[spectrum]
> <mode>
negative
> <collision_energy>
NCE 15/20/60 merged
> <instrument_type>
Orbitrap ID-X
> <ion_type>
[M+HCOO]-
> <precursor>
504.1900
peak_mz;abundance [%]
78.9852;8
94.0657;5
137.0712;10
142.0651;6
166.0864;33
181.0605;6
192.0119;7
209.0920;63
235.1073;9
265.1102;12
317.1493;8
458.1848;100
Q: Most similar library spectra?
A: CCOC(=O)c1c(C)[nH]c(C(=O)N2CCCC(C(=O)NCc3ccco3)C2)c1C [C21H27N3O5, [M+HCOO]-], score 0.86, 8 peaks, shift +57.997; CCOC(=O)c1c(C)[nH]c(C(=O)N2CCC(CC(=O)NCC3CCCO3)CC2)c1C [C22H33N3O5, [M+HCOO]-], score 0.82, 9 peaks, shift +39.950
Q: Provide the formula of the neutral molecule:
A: C24H30ClN3O4
Q: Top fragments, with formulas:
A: 458.1848 C24H29ClN3O4-, 265.1102 C14H18ClN2O-, 209.0920 C10H13N2O3-, 166.0864 C9H12NO2-, 137.0712 C7H9N2O-
Q: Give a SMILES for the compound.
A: CCOC(=O)c1c(C)[nH]c(C(=O)N2CCC(CC(=O)NCc3ccccc3Cl)CC2)c1C
